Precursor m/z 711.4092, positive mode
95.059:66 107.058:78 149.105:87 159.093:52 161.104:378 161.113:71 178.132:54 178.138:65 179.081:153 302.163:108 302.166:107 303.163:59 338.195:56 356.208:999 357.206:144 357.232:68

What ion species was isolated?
[2M+H]+
Monoisotopic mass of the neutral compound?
355.2008
Formula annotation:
C19H25N5O2
Exercise: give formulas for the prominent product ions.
356.208 C19H26N5O2+, 302.163 C15H20N5O2+, 179.081 C9H11N2O2+, 159.093 C10H11N2+, 95.059 C5H7N2+
Write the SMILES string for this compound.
c12c(C(=O)N3CCc4c(ncn4C4CCC4)C3)n[nH]c1C(C)OC(C)C2
Which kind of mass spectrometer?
Bruker timsTOF Pro 2
Which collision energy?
60 eV
Collision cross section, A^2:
278.2
